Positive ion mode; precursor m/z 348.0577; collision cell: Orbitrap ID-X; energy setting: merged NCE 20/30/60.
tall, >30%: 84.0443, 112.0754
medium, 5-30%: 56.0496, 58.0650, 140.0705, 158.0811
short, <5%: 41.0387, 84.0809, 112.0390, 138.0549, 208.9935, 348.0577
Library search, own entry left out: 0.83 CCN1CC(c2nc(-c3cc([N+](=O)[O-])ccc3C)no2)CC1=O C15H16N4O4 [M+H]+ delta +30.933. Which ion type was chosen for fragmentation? [M+H]+. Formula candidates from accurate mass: C16H14ClN3O2S (+2.6 ppm), C15H16Cl2FNO3 (+3.7 ppm), C14H16ClFNO4P (+4.2 ppm), C8H19Cl2N7S2 (-4.7 ppm); 56 CHNOPSFCl formulas within 5 ppm. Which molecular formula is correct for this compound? C16H14ClN3O2S. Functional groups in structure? lactam, benzene ring, thiophene, aryl chloride. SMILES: CCN1CC(c2nc(-c3sc4ccccc4c3Cl)no2)CC1=O.
